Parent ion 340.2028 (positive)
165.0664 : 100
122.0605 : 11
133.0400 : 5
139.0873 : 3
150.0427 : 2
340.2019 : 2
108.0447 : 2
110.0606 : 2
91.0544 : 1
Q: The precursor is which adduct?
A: [M+H]+
Q: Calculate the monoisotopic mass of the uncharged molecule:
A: 339.1947
Q: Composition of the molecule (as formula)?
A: C20H25N3O2
Q: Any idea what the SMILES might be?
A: c1ccccc1C1CCC(NC(=O)NCc2ccc(OC)nc2)CC1
Q: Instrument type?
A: Bruker timsTOF Pro 2
Q: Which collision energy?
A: 40 eV
Q: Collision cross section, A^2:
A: 195.2
